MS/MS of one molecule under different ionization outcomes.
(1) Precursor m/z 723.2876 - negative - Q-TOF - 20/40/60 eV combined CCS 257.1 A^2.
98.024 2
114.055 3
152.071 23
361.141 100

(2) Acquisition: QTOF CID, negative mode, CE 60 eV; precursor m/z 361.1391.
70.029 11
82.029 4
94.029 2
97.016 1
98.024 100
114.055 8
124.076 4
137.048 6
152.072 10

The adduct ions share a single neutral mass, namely 362.1474 from 723.2876 as [2M-H]-; 362.1464 from 361.1391 as [M-H]-.
1. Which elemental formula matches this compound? C18H22N2O6
2. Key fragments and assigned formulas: from the [2M-H]- precursor, 361.141 C18H21N2O6-; 152.071 C8H10NO2-; 114.055 C5H8NO2-
3. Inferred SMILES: COc1cc(OC)cc(N2CC(C(=O)N3CCC(C(=O)O)C3)CC2=O)c1
